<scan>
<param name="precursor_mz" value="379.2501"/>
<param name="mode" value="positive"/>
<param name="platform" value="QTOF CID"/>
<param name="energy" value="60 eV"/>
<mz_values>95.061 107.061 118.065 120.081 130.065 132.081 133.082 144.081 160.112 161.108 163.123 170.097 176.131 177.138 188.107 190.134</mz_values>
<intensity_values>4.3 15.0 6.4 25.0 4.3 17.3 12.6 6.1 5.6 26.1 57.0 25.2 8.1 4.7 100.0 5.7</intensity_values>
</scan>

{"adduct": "[M+H]+", "formula": "C23H30N4O", "smiles": "c1cnc(N2CCCCC2)cc1CNC(C)c1ccc(N2CCCC2=O)cc1"}
